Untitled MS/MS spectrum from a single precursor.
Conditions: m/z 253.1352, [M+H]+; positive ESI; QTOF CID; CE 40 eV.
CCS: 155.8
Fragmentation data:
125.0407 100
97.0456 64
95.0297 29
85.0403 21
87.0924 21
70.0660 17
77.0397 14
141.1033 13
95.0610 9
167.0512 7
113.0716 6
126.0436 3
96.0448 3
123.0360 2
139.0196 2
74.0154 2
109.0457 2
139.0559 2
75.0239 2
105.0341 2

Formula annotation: C13H17FN2O2. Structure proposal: NC1CCN(C(=O)CCOc2ccccc2F)C1. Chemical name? 1-(3-aminopyrrolidin-1-yl)-3-(2-fluorophenoxy)propan-1-one.
